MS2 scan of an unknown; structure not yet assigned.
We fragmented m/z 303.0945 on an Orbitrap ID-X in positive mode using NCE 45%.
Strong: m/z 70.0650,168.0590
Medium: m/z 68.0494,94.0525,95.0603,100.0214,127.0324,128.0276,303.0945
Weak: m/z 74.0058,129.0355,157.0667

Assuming [M+H]+, what neutral mass results? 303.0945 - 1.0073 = 302.0872 Da.
Note: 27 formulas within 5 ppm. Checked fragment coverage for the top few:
C11H18N4O2S2 +0.3 ppm, 100%
C9H12F2N8S -0.5 ppm, 100%
C9H20FN2O4PS +2.3 ppm, 100%
Fragment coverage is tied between C11H18N4O2S2 and C9H12F2N8S; the assignment is C11H18N4O2S2 (+0.3 ppm, RDBE 5).
Formulas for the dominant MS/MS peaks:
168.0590 C7H10N3S+, loss of C4H9NO2S
128.0276 C4H6N3S+, loss of C7H13NO2S
127.0324 C5H7N2S+, loss of C6H12N2O2S
100.0214 C4H6NS+, loss of C7H13N3O2S
70.0650 C4H8N+, loss of C7H11N3O2S2; pyrrolinium (proline/pyrrolidine immonium)
Give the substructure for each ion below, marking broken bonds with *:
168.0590 *C1CCN(c2nc(C)ns2)C1
70.0650 *C1CCN(*)C1
The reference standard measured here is N-methyl-N-[1-(3-methyl-1,2,4-thiadiazol-5-yl)pyrrolidin-3-yl]cyclopropanesulfonamide, C11H18N4O2S2, Cc1nsc(N2CCC(N(C)S(=O)(=O)C3CC3)C2)n1.
